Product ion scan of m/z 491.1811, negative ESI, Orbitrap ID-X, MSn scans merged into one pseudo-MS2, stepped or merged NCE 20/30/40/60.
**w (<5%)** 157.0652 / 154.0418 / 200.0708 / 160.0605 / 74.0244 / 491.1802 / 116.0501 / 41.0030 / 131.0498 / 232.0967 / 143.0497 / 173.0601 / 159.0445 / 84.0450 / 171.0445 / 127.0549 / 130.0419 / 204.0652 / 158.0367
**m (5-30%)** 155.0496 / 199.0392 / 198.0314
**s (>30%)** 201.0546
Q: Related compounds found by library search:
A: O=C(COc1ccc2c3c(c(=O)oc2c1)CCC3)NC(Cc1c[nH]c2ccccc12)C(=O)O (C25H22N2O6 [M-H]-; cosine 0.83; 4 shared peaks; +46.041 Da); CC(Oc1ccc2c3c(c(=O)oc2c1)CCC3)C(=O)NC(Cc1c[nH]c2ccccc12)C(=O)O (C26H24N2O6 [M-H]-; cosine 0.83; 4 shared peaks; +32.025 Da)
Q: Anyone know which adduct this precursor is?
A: [M-H]-
Q: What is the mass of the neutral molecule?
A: 492.1897
Q: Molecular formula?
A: C27H28N2O7
Q: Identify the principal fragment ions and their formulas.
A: 201.0546 C12H9O3-, 199.0392 C12H7O3-, 155.0496 C11H7O-
Q: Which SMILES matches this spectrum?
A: O=C(O)CCCNC(=O)C(Cc1ccccc1)NC(=O)COc1ccc2c3c(c(=O)oc2c1)CCC3
